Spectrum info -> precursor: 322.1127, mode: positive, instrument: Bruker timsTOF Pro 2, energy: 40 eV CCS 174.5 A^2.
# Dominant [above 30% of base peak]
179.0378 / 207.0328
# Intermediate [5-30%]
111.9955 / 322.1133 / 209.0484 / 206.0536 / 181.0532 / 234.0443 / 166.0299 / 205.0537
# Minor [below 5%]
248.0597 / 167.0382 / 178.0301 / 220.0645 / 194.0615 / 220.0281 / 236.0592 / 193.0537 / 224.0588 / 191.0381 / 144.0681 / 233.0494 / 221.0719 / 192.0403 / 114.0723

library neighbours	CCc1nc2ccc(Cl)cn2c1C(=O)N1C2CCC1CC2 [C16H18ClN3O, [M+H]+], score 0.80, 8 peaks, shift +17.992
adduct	[M+H]+
neutral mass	321.1044
formula	C16H17ClFN3O
fragments	248.0597 C12H11ClN3O+; 236.0592 C11H11ClN3O+; 234.0443 C11H9ClN3O+; 220.0281 C10H7ClN3O+; 209.0484 C10H10ClN2O+; 207.0328 C10H8ClN2O+; 181.0532 C9H10ClN2+
smiles	CCc1nc2ccc(Cl)cn2c1C(=O)N1CC2C(CF)C2C1
